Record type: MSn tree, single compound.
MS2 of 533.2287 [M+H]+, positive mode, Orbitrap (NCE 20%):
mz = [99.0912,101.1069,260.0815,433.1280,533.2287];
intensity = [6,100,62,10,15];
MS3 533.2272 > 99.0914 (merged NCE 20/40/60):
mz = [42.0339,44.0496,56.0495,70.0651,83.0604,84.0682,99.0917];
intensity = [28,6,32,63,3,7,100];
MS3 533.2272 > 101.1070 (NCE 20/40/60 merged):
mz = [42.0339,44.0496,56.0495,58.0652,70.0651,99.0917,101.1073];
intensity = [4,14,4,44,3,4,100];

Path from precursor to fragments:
C29H28F3N6O+ -(C24H17F3N4O)-> C5H11N2+
C29H28F3N6O+ -(C24H15F3N4O)-> C5H13N2+
Deduce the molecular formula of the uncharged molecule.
C29H27F3N6O
Which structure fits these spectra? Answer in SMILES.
c1(C#Cc2cc(C(=O)Nc3ccc(CN4CCN(C)CC4)c(C(F)(F)F)c3)ccc2C)cnc2[nH]ncc2c1
